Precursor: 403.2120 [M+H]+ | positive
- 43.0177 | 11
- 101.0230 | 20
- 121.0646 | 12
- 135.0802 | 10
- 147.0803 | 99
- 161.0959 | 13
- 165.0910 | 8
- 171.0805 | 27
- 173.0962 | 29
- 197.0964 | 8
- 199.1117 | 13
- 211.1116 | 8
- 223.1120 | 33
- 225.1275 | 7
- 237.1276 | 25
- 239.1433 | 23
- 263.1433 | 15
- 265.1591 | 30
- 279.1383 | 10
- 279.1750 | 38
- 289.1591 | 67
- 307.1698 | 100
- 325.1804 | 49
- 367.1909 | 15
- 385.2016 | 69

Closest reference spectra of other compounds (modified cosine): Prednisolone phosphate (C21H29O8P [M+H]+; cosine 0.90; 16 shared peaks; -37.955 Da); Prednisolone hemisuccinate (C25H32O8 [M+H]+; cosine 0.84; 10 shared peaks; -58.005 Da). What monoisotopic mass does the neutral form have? 402.2042. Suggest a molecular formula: C23H30O6. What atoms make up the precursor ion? C23H31O6+. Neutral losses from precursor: H2O (water) to 385.2016. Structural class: Lipids and lipid-like molecules > Steroids and steroid derivatives > Pregnane steroids. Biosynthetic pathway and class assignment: Terpenoids / Steroids / Pregnane steroids. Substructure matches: ester, ketone, alcohol, steroid-type tetracycle. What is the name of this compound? prednisolone acetate. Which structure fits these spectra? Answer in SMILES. CC(=O)OCC(=O)C1(O)CCC2C3CCC4=CC(=O)C=CC4(C)C3C(O)CC21C. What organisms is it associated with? Rehmannia glutinosa. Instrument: Orbitrap ID-X. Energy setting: NCE 15.
